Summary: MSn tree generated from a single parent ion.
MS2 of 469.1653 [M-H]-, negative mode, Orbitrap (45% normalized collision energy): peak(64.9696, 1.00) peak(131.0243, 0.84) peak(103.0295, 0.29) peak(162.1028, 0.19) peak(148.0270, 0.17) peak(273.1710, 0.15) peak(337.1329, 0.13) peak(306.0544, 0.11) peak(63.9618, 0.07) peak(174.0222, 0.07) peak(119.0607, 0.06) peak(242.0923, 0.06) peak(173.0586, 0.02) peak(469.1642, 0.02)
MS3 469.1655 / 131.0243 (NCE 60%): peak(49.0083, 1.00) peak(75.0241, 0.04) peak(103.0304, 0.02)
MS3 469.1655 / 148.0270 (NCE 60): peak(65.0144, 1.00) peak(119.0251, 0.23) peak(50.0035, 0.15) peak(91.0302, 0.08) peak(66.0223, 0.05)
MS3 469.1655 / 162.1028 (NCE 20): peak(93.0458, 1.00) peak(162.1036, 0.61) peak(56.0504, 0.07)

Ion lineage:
C22H25N6O4S-, minus C15H22N4O3S gives C7H3N2O-
C22H25N6O4S-, minus C13H13N3O4S gives C9H12N3-
- State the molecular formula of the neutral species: C22H26N6O4S
- Identified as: 1-(1-{[5-(1H-PYRAZOL-5-YL)FURAN-2-YL]SULFONYL}PIPERIDINE-4-CARBONYL)-4-(PYRIDIN-2-YL)PIPERAZINE
- What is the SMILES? O=C(C1CCN(S(=O)(=O)c2ccc(-c3ccn[nH]3)o2)CC1)N1CCN(c2ccccn2)CC1
